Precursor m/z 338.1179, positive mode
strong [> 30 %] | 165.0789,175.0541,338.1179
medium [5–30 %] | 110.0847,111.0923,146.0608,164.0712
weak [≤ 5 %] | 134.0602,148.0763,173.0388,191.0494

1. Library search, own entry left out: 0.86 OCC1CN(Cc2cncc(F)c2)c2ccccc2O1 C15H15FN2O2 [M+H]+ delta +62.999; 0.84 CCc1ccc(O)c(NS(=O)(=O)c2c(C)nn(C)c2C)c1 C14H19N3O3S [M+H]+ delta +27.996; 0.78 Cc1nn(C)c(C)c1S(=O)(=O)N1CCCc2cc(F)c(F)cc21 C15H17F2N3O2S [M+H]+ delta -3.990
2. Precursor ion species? [M+H]+
3. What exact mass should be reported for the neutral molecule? 337.1096
4. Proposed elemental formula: C15H19N3O4S
5. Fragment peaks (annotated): 165.0789 C9H11NO2+, 164.0712 C9H10NO2+, 146.0608 C9H8NO+, 111.0923 C6H11N2+, 110.0847 C6H10N2+
6. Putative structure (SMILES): Cc1nn(C)c(C)c1S(=O)(=O)N1CC(CO)Oc2ccccc21
7. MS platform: Bruker timsTOF Pro 2
8. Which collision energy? 20 eV
